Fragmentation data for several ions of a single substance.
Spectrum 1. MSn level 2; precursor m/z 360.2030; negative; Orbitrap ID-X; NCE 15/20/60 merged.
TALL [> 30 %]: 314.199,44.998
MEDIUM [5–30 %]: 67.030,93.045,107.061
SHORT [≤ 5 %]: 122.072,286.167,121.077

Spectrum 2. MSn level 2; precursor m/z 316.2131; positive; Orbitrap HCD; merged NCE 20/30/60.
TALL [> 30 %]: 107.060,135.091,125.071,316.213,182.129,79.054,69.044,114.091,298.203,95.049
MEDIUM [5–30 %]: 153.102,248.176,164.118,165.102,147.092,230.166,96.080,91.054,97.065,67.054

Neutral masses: 315.2048 from 360.2030 as [M+HCOO]-, 315.2058 from 316.2131 as [M+H]+.
What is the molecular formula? C17H25N5O. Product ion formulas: from the [M+H]+ precursor, 182.129 C9H16N3O+; 135.091 C8H11N2+; 107.060 C6H7N2+; 79.054 C6H7+; 69.044 C3H5N2+. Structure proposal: OC1CC(Cn2cccn2)CC1NCc1cc(C2CCC2)[nH]n1. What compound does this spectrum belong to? rac-(1R,2R)-2-{[(5-cyclobutyl-1H-pyrazol-3-yl)methyl]amino}-4-[(1H-pyrazol-1-yl)methyl]cyclopentan-1-ol.
